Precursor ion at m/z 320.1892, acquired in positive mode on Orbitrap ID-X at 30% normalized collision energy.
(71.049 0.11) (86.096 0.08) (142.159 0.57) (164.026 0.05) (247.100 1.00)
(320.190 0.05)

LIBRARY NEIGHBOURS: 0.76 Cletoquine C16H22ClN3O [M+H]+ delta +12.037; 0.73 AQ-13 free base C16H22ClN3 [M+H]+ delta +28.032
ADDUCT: [M+H]+
CANDIDATE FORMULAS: C18H26ClN3 (+1.2 ppm), C16H22FN5O (+3.4 ppm), C16H25N5S (-3.6 ppm), C17H31Cl2N (-4.5 ppm); 11 CHNOPSFCl formulas within 5 ppm
FORMULA: C18H26ClN3
PRECURSOR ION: C18H27ClN3+
SMILES: CCN(CC)CCCC(C)Nc1ccnc2cc(Cl)ccc12
NAME: Chloroquine
